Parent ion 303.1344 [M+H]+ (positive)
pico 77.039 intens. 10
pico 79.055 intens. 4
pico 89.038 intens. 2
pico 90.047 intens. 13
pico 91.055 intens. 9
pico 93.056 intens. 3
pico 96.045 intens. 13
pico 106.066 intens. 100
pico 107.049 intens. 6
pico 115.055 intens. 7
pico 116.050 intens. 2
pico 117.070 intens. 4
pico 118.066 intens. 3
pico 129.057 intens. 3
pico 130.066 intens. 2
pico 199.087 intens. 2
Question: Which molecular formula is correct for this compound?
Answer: C16H18N2O4
Question: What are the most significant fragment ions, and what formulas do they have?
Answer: 106.066 C7H8N+, 96.045 C5H6NO+, 90.047 C7H6+
Question: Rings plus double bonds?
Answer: 9
Question: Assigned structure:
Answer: Cc1cc(CC(=O)Nc2ccc(CC(C)C(=O)O)cc2)no1
Question: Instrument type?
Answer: Bruker timsTOF Pro 2
Question: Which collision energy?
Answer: 60 eV
Question: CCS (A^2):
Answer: 237.5
